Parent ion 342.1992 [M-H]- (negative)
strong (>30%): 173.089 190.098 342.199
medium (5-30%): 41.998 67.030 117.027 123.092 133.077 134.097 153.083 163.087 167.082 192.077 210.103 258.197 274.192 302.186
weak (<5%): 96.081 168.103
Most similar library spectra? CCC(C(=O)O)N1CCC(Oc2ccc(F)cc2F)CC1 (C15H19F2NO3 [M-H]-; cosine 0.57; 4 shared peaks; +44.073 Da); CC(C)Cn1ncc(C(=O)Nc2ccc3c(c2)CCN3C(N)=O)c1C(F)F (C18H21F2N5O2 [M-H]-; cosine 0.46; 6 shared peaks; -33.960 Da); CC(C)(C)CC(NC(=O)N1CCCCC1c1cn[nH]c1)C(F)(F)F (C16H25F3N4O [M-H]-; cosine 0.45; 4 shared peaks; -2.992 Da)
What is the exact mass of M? 343.2071
Formulas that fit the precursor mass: C11H29N5O7 (-0.6 ppm), C17H27F2N3O2 (-1.9 ppm), C10H24F3N9O (+2.6 ppm), C18H31FNO2P (-3.4 ppm), C23H25N3 (+4.7 ppm); 12 CHNOPSFCl formulas within 5 ppm
Which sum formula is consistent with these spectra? C17H27F2N3O2
Top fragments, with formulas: 274.192 C16H24N3O-; 190.098 C10H12N3O-; 173.089 C8H11F2N2-; 134.097 C9H12N-; 133.077 C8H9N2-; 123.092 C7H11N2-; 117.027 C4H3F2N2-; 41.998 CNO-
Canonical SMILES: CC(C)Cn1ncc(C(=O)NCC2(O)CCCCCC2)c1C(F)F
MS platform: Orbitrap ID-X
Collision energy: NCE 30
